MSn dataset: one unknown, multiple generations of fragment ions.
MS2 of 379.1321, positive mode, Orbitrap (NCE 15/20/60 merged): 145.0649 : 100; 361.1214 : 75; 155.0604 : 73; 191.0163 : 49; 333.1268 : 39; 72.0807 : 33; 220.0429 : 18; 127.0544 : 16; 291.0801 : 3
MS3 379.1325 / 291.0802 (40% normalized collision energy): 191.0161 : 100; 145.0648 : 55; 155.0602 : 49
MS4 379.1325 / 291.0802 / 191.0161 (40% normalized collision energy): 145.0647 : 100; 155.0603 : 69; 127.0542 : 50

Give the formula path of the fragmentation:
C18H23N2O5S+, minus C4H8O2 gives C14H15N2O3S+, minus C4H8N2O gives C10H7O2S+
How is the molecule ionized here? [M+H]+. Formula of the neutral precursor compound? C18H22N2O5S. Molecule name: 2,2-dimethyl-3-[3-(naphthalene-2-sulfonamido)propanamido]propanoic acid. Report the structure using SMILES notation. CC(C)(CNC(=O)CCNS(=O)(=O)c1ccc2ccccc2c1)C(=O)O.
